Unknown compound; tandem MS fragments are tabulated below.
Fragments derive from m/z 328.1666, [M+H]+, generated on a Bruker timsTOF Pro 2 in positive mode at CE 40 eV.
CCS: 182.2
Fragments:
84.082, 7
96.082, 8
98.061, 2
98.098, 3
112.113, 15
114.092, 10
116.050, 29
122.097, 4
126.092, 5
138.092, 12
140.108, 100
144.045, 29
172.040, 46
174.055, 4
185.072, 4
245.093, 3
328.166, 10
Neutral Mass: 327.1583
Precursor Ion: C18H22N3O3+
Formula: C18H21N3O3
Rdbe: 10
Smiles: O=C(NCC1CN2CCCC2CO1)c1cc(O)nc2ccccc12
